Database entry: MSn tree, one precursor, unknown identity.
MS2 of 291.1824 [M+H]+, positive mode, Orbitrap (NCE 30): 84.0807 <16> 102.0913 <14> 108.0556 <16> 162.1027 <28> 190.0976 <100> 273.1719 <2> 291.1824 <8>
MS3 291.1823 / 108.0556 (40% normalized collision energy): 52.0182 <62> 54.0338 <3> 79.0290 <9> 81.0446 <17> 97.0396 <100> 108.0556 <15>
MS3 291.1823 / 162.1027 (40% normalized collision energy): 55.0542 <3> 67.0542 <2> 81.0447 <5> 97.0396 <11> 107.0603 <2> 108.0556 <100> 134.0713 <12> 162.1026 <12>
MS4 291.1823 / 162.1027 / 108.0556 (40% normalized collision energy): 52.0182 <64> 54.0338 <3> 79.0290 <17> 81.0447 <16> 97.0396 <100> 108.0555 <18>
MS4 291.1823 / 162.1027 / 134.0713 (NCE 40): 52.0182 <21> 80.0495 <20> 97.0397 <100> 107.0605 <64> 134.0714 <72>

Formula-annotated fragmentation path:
C15H23N4O2+, minus C10H17NO2 gives C5H6N3+
C15H23N4O2+, minus C6H11NO2 gives C9H12N3+, minus C4H6 gives C5H6N3+
C15H23N4O2+, minus C6H11NO2 gives C9H12N3+, minus C2H4 gives C7H8N3+
Q: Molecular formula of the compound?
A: C15H22N4O2
Q: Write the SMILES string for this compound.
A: O=C(C1CCN(c2cnccn2)CC1)N1CCCC1CO
